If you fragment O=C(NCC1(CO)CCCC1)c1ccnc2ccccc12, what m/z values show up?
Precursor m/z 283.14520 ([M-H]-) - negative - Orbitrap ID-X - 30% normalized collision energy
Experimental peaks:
strong (>30%): 283.14459 [C17H19N2O2-] 154.08675 [C8H12NO2-] 128.05005 [C9H6N-] 97.06535 [C6H9O-]
medium (5-30%): 281.12912 41.99807 [CNO-]
weak (<5%): 172.03984 44.01370 [CH2NO-]
